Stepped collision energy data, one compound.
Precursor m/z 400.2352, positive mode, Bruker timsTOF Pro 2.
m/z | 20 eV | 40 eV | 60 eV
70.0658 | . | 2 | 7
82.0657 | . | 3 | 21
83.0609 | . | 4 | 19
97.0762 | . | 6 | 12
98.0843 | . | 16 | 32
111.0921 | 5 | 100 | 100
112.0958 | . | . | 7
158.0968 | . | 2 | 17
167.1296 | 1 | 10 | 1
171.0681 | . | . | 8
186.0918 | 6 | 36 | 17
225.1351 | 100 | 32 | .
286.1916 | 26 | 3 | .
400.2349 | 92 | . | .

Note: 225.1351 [C10H17N4O2+] is the top peak at low CE, replaced by 111.0921 [C6H11N2+] once the energy is high.
Q: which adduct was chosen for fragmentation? [M+H]+
Peak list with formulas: 286.1916 C17H24N3O+, 225.1351 C10H17N4O2+, 186.0918 C12H12NO+, 158.0968 C11H12N+, 111.0921 C6H11N2+, 98.0843 C5H10N2+, 97.0762 C5H9N2+, 83.0609 C4H7N2+
Molecular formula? C21H29N5O3
Putative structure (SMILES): COCc1noc(CN2CCN(CC(=O)N3c4ccccc4CCC3C)CC2)n1
